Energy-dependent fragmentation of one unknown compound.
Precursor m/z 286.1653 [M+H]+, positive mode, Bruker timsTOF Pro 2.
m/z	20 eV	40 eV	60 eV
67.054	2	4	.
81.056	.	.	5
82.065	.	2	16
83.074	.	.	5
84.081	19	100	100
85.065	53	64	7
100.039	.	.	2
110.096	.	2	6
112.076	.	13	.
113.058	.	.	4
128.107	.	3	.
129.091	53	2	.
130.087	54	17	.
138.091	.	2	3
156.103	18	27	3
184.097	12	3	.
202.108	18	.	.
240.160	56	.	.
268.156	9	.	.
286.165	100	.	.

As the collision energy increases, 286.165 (C14H24NO5+) gives way to 84.081 (C5H10N+) as the dominant ion.
{"formula": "C14H23NO5", "smiles": "CC(OCC1CCCO1)C(=O)N1CCCC1(C)C(=O)O", "name": "2-methyl-1-{2-[(oxolan-2-yl)methoxy]propanoyl}pyrrolidine-2-carboxylic acid"}
